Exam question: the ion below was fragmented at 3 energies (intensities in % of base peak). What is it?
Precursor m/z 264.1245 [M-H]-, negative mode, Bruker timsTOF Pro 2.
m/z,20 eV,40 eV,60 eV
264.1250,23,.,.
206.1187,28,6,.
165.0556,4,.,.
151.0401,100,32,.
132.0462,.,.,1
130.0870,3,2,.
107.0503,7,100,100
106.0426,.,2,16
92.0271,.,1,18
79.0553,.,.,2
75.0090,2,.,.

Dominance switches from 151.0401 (C8H7O3-) to 107.0503 (C7H7O-) across the collision energy range.
FORMULA: C14H19NO4
SMILES: Cc1ccc(C(=O)OCC(=O)NC(C)(C)C)c(O)c1
